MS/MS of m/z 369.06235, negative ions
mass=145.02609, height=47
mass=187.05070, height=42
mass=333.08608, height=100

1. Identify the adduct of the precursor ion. [M+Cl]-
2. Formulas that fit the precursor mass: C17H13F3N2O2 (+0.1 ppm), C13H15N6O3P (-4.1 ppm), C9H20F2N4O3S2 (-4.6 ppm); 47 CHNOPSFCl formulas within 5 ppm
3. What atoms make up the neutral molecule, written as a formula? C17H13F3N2O2
4. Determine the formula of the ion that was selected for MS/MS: C17H13ClF3N2O2-
5. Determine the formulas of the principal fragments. 333.08608 C17H12F3N2O2-
6. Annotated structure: O=C1Cc2cc(NC(=O)c3ccccc3C(F)(F)F)ccc2N1C
7. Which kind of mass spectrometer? Orbitrap ID-X
8. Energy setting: stepped or merged NCE 15/20/60
